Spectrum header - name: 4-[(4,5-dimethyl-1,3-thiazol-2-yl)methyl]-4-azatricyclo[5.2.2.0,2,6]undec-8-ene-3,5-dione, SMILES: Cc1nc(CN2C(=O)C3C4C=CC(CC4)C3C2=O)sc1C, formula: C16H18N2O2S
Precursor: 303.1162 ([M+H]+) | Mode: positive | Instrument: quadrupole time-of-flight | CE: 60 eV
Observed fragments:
MZ: 70.996; int: 17 | MZ: 85.011; int: 12 | MZ: 86.019; int: 52 | MZ: 99.027; int: 4 | MZ: 110.024; int: 7 | MZ: 126.038; int: 100
MZ: 223.055; int: 2
